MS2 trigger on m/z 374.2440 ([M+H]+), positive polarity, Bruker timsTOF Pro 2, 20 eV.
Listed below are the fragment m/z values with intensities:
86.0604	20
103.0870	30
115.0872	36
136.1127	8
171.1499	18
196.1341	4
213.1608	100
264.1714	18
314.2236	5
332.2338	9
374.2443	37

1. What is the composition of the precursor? C21H32N3O3+
2. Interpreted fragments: 332.2338 C19H30N3O2+, 314.2236 C19H28N3O+, 264.1714 C14H22N3O2+, 213.1608 C11H21N2O2+, 171.1499 C9H19N2O+, 136.1127 C9H14N+, 115.0872 C5H11N2O+, 86.0604 C4H8NO+
3. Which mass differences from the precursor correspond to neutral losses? C2H2O (ketene) to 332.2338
4. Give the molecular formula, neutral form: C21H31N3O3
5. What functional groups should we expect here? amide, urea, benzene ring
6. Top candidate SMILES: CC(=O)N1CCN(C(=O)NCCCc2ccccc2)CCC12CCOCC2
